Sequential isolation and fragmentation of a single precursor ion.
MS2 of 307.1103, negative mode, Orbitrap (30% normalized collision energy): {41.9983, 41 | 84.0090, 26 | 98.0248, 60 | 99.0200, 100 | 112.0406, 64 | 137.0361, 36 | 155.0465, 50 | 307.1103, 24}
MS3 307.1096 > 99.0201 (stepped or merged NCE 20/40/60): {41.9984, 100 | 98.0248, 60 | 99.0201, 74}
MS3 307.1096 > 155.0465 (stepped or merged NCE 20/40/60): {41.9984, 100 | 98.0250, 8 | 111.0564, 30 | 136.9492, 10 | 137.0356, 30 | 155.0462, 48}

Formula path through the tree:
C15H16FN2O4- -(C12H13FO2)-> C3H3N2O2-
C15H16FN2O4- -(C9H9FO)-> C6H7N2O3-
{"adduct": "[M-H]-", "formula": "C15H17FN2O4", "smiles": "COC(CNC(=O)CN1C(=O)CCC1=O)c1cccc(F)c1"}
